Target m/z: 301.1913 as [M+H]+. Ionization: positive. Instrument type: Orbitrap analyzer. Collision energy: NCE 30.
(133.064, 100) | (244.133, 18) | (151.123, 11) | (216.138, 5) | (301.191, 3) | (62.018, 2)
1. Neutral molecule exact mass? 300.1838
2. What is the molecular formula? C18H24N2O2
3. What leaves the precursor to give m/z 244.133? C3H7N
4. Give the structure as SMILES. Cc1cc(C)cc(C(=O)N2CCCC(C(=O)NC3CC3)C2)c1
